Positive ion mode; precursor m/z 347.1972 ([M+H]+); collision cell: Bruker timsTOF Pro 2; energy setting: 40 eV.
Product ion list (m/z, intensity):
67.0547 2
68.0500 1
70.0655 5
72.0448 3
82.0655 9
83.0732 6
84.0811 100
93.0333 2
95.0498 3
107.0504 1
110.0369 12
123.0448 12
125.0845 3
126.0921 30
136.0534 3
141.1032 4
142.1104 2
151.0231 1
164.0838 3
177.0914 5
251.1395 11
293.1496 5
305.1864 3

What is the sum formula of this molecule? C19H26N2O4. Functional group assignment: amide; benzene ring; piperidine. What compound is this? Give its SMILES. c1cc(OCC(=O)NC2CCN(C(C)=O)CC2)ccc1OCC1CC1.
